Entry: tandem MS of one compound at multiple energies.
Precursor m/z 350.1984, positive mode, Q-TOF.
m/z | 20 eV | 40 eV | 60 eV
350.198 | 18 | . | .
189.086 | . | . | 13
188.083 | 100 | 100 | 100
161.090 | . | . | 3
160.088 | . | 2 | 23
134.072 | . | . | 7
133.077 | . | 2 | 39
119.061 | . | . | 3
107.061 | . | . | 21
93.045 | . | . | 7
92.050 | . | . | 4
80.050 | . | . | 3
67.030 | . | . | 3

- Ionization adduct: [M+H]+
- Which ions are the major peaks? 188.083 C10H10N3O+, 160.088 C9H10N3+
- What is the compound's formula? C20H23N5O
- Give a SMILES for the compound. Cc1cc(C)n2nc(C)c(C(=O)N3CC(N)C(c4ccccc4)C3)c2n1
- Common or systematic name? (3S,4R)-4-phenyl-1-{2,5,7-trimethylpyrazolo[1,5-a]pyrimidine-3-carbonyl}pyrrolidin-3-amine
